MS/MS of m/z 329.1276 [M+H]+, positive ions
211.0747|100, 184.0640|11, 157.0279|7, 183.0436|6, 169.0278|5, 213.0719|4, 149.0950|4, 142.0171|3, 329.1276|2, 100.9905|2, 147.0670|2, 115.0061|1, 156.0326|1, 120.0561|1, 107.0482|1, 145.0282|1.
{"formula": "C16H17ClN6", "fragments": "211.0747 C9H12ClN4+, 184.0640 C8H11ClN3+, 183.0436 C7H8ClN4+, 169.0278 C6H6ClN4+, 157.0279 C5H6ClN4+", "groups": "benzene ring, pyrrolidine, imidazole, pyrimidine, aryl chloride", "smiles": "Nc1ncnc(N2CCCC2Cn2cnc3ccccc32)c1Cl", "instrument": "Bruker timsTOF Pro 2", "collision_energy": "20/40/60 eV combined", "ccs": "168.8"}
